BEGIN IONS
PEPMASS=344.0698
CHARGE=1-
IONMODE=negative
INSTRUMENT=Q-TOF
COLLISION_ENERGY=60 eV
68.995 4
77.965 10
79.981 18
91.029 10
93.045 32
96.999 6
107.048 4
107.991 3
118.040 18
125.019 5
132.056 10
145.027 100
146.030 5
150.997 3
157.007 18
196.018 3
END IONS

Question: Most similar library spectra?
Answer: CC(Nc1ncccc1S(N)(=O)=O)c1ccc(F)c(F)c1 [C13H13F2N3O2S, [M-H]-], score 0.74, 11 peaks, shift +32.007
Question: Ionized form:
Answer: [M-H]-
Question: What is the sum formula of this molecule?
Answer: C14H14F3N3O2S
Question: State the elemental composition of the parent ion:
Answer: C14H13F3N3O2S-
Question: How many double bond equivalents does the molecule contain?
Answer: 8
Question: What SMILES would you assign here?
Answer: CC(Nc1ncccc1S(N)(=O)=O)c1ccccc1C(F)(F)F
